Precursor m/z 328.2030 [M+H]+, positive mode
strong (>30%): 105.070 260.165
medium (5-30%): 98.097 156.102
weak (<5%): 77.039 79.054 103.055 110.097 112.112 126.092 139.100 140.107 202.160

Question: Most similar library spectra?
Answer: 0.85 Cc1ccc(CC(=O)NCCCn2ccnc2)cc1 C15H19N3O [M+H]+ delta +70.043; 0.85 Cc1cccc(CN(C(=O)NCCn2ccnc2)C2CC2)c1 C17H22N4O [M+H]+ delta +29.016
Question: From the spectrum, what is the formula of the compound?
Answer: C19H25N3O2
Question: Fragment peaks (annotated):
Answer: 260.165 C16H22NO2+, 105.070 C8H9+, 98.097 C6H12N+
Question: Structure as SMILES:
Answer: C1CCN(C(=O)COCCc2ccccc2)C(Cn2cccn2)C1
Question: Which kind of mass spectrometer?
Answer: Bruker timsTOF Pro 2
Question: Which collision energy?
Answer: 40 eV
Question: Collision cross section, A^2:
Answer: 173.9
